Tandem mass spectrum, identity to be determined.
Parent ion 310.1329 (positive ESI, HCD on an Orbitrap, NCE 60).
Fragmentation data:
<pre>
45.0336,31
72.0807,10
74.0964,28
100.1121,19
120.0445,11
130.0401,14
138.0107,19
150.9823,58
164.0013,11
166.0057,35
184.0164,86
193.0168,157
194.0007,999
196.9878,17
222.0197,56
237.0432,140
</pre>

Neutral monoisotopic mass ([M+H]+): 310.1329 - 1.0073 = 309.1256 Da
Against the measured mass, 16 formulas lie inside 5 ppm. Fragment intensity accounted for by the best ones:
C10H17F2N5O4 +2.5 ppm, 26%
C8H19F4N5OS +3.2 ppm, 92%
C12H23NO6S +3.3 ppm, 27%
C15H20ClN3O2 +3.9 ppm, 99%
C14H20N3O3P +4.5 ppm, 96%
best_formula=C15H20ClN3O2 ppm_error=+3.9 rdbe=7
Major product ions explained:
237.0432 C11H10ClN2O2+, loss of diethylamine (C4H11N)
222.0197 C10H7ClN2O2+, loss of C5H14N
194.0007 C9H5ClNO2+, loss of C6H16N2
193.0168 C9H6ClN2O+, loss of C6H15NO
184.0164 C8H7ClNO2+, loss of C7H14N2
166.0057 C8H5ClNO+, loss of C7H16N2O
150.9823 C7H2ClNO+, loss of C8H19N2O
Output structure c1(Cl)cc(OC)c(C(=O)NCCN(CC)CC)cc1C#N, formula C15H20ClN3O2.
